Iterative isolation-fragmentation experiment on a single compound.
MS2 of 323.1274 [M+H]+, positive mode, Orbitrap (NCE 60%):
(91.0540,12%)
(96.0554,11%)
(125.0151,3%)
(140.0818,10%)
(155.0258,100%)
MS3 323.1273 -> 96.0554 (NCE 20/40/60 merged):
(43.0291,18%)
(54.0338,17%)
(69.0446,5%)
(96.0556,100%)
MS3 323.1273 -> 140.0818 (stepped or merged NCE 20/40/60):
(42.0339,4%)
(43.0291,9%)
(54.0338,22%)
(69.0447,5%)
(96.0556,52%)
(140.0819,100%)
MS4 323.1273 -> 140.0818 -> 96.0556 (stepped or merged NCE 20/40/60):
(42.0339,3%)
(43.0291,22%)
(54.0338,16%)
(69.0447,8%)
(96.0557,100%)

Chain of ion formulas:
C15H20ClN4O2+ -(C11H14ClNO2)-> C4H6N3+
C15H20ClN4O2+ -(C9H10ClNO)-> C6H10N3O+ -(C2H4O)-> C4H6N3+
formula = C15H19ClN4O2
smiles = COc1ccc(CNCc2nnc3n2CCOCC3)c(Cl)c1
